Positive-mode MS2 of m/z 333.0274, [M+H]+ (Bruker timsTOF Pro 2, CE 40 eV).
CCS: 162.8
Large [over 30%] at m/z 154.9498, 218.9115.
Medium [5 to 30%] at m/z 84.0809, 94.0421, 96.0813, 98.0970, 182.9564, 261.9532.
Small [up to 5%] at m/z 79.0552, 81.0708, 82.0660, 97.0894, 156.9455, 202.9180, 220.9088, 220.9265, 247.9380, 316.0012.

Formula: C12H17BrN2O2S
Fragments: 261.9532 C8H9BrNO2S+; 218.9115 C6H4BrO2S+; 154.9498 C6H4Br+; 98.0970 C6H12N+; 84.0809 C5H10N+
Smiles: C1CCCC(CN)N1S(=O)(=O)c1ccccc1Br
Name: 1-[1-(2-bromobenzenesulfonyl)piperidin-2-yl]methanamine
